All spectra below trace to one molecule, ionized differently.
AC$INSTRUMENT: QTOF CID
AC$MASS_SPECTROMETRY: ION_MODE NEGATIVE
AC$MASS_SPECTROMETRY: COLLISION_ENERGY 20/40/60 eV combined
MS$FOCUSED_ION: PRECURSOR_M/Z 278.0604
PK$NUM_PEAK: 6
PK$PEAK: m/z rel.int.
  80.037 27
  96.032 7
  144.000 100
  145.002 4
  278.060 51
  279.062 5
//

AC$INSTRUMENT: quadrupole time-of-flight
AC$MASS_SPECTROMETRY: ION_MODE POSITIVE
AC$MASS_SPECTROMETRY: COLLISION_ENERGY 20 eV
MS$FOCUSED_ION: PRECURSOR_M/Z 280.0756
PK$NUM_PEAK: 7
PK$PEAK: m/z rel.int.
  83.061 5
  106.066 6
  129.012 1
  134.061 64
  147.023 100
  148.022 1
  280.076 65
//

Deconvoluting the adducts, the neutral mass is 279.0677 from 278.0604 as [M-H]-, 279.0683 from 280.0756 as [M+H]+.
Which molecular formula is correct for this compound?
C12H13N3O3S
Fragment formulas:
from the [M-H]- precursor, 144.000 C4H4N2O2S-
Connectivity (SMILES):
Cc1[nH]ncc1S(=O)(=O)N1CCOc2ccccc21
